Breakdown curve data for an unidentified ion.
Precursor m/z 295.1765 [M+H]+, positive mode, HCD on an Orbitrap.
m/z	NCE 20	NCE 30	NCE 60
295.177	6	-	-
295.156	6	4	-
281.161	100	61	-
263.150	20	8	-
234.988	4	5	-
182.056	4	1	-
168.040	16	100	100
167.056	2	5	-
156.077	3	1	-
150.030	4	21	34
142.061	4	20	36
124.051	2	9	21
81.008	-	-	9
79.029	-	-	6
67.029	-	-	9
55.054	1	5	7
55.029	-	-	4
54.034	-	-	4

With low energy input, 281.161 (C13H21N4O3+) is the prominent product ion; with high energy input, 168.040 (C6H6N3O3+) is.
Q: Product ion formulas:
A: 281.161 C13H21N4O3+, 263.150 C13H19N4O2+, 168.040 C6H6N3O3+, 150.030 C6H4N3O2+, 142.061 C5H8N3O2+, 124.051 C5H6N3O+
Q: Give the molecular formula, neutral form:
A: C14H22N4O3
Q: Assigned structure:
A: COC(=O)c1cc(NC(=O)NCC2(C(C)C)CC2)n(C)n1
